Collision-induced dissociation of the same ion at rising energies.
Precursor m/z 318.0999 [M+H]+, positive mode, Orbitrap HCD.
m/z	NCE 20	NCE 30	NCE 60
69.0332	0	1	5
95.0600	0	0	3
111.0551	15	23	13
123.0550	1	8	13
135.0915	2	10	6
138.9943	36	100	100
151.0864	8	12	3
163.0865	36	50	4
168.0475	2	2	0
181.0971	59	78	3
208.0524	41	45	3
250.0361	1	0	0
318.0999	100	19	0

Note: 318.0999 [C16H17ClN3O2+] is the top peak at low CE, replaced by 138.9943 [C7H4ClO+] once the energy is high.
Fragments: 208.0524 C11H11ClNO+; 163.0865 C9H11N2O+; 151.0864 C8H11N2O+; 138.9943 C7H4ClO+; 135.0915 C8H11N2+; 123.0550 C6H7N2O+; 111.0551 C5H7N2O+
Formula: C16H16ClN3O2
Smiles: Cc1ccc(=O)n(CC2CN(C(=O)c3ccccc3Cl)C2)n1
